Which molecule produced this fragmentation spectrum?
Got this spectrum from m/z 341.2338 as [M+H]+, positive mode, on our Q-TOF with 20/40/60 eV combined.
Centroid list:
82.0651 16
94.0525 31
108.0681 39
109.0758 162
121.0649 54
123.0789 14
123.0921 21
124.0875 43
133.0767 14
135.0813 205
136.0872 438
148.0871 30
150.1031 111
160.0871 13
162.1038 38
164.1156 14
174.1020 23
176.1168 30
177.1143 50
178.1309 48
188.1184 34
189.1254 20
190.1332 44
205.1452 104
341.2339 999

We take [M+H]+, so the intact neutral weighs 341.2338 - 1.0073 = 340.2265 Da.
Got 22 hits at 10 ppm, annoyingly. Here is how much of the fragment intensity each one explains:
C20H28N4O +0.6 ppm, 96%
C17H29FN4O2 -2.7 ppm, 92%
C18H33N2O2P -4.2 ppm, 88%
C17H32N4OS -9.3 ppm, 92%
Fragments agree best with C20H28N4O, which has 9 rings plus double bonds and a +0.6 ppm error.
Explaining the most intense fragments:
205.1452 C11H17N4+, loss of C9H12O
177.1143 C9H13N4+, loss of C11H16O
150.1031 C8H12N3+, loss of C12H17NO
136.0872 C7H10N3+, loss of C13H19NO
135.0813 C9H11O+, loss of C11H18N4
121.0649 C8H9O+, loss of C12H20N4
109.0758 C6H9N2+, loss of C14H20N2O
Substructures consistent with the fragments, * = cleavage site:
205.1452 *NC1CCN(c2cc(CC)ncn2)CC1
177.1143 *NC1CCN(c2cc(*)ncn2)CC1
135.0813 *Cc1ccc(C)c(OC)c1
121.0649 *c1ccc(C)c(OC)c1
Everything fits 1-(6-ethylpyrimidin-4-yl)-N-[(3-methoxy-4-methylphenyl)methyl]piperidin-4-amine, C20H28N4O, SMILES CCc1cc(N2CCC(NCc3ccc(C)c(OC)c3)CC2)ncn1.
